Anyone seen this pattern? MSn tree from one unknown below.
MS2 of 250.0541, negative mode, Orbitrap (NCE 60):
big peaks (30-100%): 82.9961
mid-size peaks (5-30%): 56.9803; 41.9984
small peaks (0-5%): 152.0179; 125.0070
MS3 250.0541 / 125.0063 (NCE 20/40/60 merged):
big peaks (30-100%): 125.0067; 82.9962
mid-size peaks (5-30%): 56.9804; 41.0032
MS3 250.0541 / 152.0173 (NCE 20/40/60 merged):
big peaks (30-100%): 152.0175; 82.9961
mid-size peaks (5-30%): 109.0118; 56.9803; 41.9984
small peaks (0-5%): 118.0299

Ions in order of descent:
C12H12NO3S-, minus C5H6O2 gives C7H6NOS-
adduct: [M-H]-
formula: C12H13NO3S
smiles: O=C(O)C1CC2CCC1N2C(=O)c1ccsc1
